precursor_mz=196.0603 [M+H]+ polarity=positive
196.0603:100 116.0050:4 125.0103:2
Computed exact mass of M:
195.0532
What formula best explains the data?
C9H9NO4
Annotated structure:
O=C(O)c1c(O)cc(=O)n2c1CCC2
MS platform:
Orbitrap ID-X
CE:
NCE 20
